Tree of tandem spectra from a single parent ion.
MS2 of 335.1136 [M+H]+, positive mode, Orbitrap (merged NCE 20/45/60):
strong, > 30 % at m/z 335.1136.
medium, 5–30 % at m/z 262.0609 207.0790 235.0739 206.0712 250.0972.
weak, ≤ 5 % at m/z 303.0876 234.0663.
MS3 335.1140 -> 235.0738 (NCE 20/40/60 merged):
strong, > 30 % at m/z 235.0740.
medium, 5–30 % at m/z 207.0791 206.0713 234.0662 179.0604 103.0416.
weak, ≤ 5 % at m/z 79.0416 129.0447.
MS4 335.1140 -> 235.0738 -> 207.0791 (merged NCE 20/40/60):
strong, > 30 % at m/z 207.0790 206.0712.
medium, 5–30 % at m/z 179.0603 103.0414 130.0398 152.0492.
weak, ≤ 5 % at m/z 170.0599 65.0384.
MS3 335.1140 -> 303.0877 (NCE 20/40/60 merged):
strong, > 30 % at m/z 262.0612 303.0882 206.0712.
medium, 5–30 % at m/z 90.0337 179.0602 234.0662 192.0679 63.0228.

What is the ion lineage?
C18H15N4O3+ -(CH4O)-> C17H11N4O2+
1. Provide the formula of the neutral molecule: C18H14N4O3
2. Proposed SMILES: COC(=O)c1ccc(Oc2nc3ccccc3n3c(C)nnc23)cc1
